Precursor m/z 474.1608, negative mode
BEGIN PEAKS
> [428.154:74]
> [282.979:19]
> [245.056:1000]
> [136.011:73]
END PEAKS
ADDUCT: [M+HCOO]-
CANDIDATE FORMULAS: C21H24FN5O2S (-2.0 ppm), C12H27ClF3N5O6 (+5.6 ppm), C16H24FN7O4S (+7.3 ppm), C21H33ClNO2PS (-7.5 ppm); 158 CHNOPSFCl formulas within 10 ppm
FORMULA: C21H24FN5O2S
FRAGMENTS: 428.154 C21H23FN5O2S-, 245.056 C13H10FN2S-
SMILES: Cc1nn(Cc2ccc(F)cc2)c2sc(C(=O)N3CCCCC3CNC(N)=O)cc12
INSTRUMENT: Bruker timsTOF Pro 2
COLLISION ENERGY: 40 eV
CCS: 214.9
